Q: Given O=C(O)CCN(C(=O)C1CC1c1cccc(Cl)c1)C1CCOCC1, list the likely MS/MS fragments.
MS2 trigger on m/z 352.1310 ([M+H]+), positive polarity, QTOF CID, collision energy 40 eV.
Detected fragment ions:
mz,intensity,formula
102.055,5,C4H8NO2+
114.092,6,C6H12NO+
115.054,11,C9H7+
116.062,7,C9H8+
143.050,6,C10H7O+
144.057,100,
151.031,8,C9H8Cl+
161.016,5,C10H6Cl+
174.113,13,C8H16NO3+
179.026,19,C10H8ClO+
CCS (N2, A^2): 183.5
